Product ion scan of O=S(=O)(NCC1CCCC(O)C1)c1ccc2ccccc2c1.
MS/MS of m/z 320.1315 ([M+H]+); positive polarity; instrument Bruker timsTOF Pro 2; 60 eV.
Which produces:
>30%:
127.054
5-30%:
67.055 77.038 95.086 126.047
